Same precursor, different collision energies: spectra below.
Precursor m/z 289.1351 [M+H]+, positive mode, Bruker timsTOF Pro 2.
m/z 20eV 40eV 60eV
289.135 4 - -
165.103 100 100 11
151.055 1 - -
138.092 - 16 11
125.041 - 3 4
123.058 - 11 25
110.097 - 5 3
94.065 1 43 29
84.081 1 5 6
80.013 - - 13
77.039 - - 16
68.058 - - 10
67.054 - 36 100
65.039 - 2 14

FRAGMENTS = 138.092 C8H12NO+, 94.065 C6H8N+, 80.013 C4H2NO+, 77.039 C6H5+, 67.054 C5H7+, 65.039 C5H5+
FORMULA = C16H17FN2O2
SMILES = N#CC1(C(=O)N2CCOc3cccc(F)c3C2)CCCC1
